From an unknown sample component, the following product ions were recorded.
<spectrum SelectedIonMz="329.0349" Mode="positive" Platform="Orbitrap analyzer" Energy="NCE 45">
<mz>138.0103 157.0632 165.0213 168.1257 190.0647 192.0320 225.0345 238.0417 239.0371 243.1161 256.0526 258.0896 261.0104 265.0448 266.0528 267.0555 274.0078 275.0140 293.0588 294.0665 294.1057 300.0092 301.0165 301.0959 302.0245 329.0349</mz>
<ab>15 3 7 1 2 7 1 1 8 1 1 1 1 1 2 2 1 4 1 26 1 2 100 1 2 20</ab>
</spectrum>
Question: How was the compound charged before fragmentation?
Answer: [M+H]+
Question: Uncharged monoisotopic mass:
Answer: 328.0283
Question: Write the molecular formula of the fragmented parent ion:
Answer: C16H11Cl2N4+
Question: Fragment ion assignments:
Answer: 294.0665 C16H11ClN4+; 192.0320 C9H7ClN3+; 138.0103 C7H5ClN+
Question: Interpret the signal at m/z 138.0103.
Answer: C7H5ClN+
Question: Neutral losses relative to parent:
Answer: Cl (a chlorine radical) to 294.0665
Question: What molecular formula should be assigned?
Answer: C16H10Cl2N4
Question: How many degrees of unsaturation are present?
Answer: 13
Question: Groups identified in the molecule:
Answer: benzene ring, aryl chloride
Question: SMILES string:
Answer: Clc1ccc2c(c1)C(c1ccccc1Cl)=NCc1nncn1-2
Question: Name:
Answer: 1-Desmethyl Triazolam
